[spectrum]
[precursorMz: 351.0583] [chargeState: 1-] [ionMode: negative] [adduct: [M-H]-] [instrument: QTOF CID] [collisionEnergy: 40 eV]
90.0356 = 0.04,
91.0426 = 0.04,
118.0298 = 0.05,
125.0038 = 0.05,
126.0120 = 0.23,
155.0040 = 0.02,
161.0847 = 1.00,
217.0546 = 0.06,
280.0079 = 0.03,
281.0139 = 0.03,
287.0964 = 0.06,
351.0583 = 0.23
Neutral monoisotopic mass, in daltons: 352.0648
Candidate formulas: C16H17ClN2O3S (+2.1 ppm), C12H7F3N8O2 (+3.3 ppm), C11H17FN4O4S2 (-5.5 ppm), C9H20Cl2FN4O3P (+6.2 ppm), C12H21N2O4PS2 (-7.0 ppm); 137 CHNOPSFCl formulas within 10 ppm
Formula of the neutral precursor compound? C16H17ClN2O3S
Product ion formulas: 126.0120 C6H5ClN-; 118.0298 C7H4NO-; 91.0426 C6H5N-; 90.0356 C6H4N-
Give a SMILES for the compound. CCCC(=O)Nc1cccc(S(=O)(=O)Nc2cccc(Cl)c2)c1
